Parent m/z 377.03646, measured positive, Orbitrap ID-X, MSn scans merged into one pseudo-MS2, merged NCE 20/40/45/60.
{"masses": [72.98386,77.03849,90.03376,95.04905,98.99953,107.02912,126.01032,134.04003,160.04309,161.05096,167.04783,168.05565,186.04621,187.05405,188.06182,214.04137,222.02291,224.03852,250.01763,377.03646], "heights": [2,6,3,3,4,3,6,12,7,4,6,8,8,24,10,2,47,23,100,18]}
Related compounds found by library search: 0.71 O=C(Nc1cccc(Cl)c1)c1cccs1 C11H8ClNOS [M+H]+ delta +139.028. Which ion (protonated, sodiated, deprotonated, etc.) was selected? [M+H]+. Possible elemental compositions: C25H9ClO2 (+0.2 ppm), C17H11Cl2FN4O (-0.6 ppm), C14H10FN6O2PS (-4.2 ppm); 105 CHNOPSFCl formulas within 5 ppm. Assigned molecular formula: C17H11Cl2FN4O. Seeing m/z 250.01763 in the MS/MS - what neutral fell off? C6H6ClN. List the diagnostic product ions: 77.03849 = phenyl. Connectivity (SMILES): O=C(Nc1ccccc1Cl)c1ccc(Nc2nc(Cl)ncc2F)cc1.
